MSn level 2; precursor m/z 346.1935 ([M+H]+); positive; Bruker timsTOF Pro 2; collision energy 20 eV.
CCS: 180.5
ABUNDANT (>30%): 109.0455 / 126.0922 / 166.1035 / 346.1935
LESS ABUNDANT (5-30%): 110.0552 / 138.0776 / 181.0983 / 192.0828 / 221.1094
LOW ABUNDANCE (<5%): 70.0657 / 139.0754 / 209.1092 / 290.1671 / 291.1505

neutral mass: 345.1853
formula: C19H24FN3O2
fragments: 221.1094 C12H14FN2O+, 166.1035 C10H13FN+, 138.0776 C7H10N2O+, 126.0922 C7H12NO+, 109.0455 C7H6F+
diagnostic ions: 109.0455 = fluorobenzyl
groups: urea, benzene ring, aryl fluoride
smiles: CCc1noc(CC)c1CNC(=O)N(Cc1ccccc1F)C1CC1
